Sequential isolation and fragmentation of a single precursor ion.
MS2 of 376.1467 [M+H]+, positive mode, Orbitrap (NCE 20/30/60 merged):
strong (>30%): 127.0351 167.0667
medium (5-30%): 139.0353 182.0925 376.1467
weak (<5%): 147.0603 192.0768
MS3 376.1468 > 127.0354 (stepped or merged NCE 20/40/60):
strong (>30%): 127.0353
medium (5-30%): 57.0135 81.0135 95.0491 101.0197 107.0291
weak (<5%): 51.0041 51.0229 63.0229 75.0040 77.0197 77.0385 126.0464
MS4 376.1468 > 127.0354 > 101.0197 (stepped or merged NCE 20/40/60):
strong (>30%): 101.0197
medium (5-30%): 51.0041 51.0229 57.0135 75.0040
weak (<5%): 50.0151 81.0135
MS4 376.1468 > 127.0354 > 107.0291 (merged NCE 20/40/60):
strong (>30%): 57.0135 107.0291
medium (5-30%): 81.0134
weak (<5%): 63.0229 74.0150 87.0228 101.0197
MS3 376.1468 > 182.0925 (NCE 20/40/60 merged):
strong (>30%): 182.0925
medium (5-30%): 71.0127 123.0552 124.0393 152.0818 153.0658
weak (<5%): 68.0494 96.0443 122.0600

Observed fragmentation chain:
C19H20F2N3O3+ -(C12H15N3O3)-> C7H5F2+ -(C2H2)-> C5H3F2+
C19H20F2N3O3+ -(C12H15N3O3)-> C7H5F2+ -(FH)-> C7H4F+
C19H20F2N3O3+ -(C11H8F2O)-> C8H12N3O2+
formula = C19H19F2N3O3
smiles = O=C(NCc1nc2c(c(=O)[nH]1)COCC2)C1(c2c(F)cccc2F)CCC1
